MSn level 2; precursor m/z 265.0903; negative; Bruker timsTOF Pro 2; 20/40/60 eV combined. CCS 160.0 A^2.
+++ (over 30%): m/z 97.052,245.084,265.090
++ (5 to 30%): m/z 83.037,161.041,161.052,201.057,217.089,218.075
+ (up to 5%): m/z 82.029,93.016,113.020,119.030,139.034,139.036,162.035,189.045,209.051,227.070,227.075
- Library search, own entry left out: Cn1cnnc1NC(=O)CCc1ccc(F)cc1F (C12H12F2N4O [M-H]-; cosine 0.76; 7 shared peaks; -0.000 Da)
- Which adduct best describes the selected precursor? [M-H]-
- Enter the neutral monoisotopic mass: 266.0979
- Based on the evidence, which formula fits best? C12H12F2N4O
- How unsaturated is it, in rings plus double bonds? 8
- Propose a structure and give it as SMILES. Cn1cnnc1NC(=O)CCc1cc(F)ccc1F
